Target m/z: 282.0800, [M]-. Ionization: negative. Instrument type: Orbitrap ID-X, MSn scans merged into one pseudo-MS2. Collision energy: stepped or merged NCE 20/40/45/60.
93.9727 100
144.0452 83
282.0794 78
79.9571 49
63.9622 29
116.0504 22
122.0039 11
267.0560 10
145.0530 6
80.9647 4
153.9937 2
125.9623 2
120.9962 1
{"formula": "C13H16NO4S+", "precursor_ion": "C13H16NO4S-", "fragments": "144.0452 C9H6NO-; 93.9727 CH2O3S-; 79.9571 O3S-", "smiles": "COc1ccc2c(ccc[n+]2CCCS(=O)(=O)O)c1", "name": "3-(6-methoxyquinolin-1-ium-1-yl)propane-1-sulfonic acid"}
